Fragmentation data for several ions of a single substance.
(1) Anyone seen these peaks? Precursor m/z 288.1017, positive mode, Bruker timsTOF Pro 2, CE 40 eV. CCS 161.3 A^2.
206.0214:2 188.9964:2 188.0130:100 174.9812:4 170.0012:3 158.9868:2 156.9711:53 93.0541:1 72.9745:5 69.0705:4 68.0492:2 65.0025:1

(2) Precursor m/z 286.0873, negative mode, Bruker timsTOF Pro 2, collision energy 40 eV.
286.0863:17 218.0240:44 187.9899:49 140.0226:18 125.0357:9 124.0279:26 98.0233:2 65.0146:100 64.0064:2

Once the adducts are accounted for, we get 287.0944 from 288.1017 as [M+H]+; 287.0946 from 286.0873 as [M-H]-.
Q: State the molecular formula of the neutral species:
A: C11H17N3O4S
Q: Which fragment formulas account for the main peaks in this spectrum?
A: from the [M-H]- precursor, 218.0240 C6H8N3O4S-; 187.9899 C5H4N2O4S-; 125.0357 C5H5N2O2-; 124.0279 C5H4N2O2-; 65.0146 C3HN2-
Q: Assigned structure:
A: [nH]1nc(C(=O)OC)cc1S(=O)(=O)N(C)C(C)C1CC1
Q: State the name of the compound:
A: methyl 5-[(1-cyclopropylethyl)(methyl)sulfamoyl]-1H-pyrazole-3-carboxylate
